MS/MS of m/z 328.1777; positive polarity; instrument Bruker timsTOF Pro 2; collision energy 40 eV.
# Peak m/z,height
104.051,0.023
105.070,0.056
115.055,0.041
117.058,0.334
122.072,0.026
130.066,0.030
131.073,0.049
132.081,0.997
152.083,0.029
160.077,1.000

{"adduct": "[M+H]+", "formula": "C17H21N5O2", "smiles": "Cc1nc(C2CC2)ccc1C(=O)NCC1CCOC1c1ncn[nH]1", "name": "6-cyclopropyl-2-methyl-N-{[(2S,3S)-2-(1H-1,2,4-triazol-5-yl)oxolan-3-yl]methyl}pyridine-3-carboxamide"}
